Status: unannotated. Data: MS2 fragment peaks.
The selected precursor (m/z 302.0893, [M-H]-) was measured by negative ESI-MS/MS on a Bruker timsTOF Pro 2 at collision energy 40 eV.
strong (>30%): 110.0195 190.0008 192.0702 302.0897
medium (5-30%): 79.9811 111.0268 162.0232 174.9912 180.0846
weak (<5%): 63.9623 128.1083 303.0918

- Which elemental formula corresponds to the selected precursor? C13H20NO3S2-
- Determine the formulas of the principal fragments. 192.0702 C7H14NO3S-, 190.0008 C6H8NO2S2-, 174.9912 C6H7O2S2-, 162.0232 C5H8NO3S-, 111.0268 C6H7S-, 110.0195 C6H6S-, 79.9811 H2NO2S-, 63.9623 O2S-
- Mass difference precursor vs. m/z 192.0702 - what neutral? C6H6S
- Top-ranked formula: C13H21NO3S2
- What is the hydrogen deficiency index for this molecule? 4
- Which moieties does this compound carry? sulfonamide; thiophene
- Structure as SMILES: CCC1(NS(=O)(=O)c2cc(C)sc2C)CCOCC1
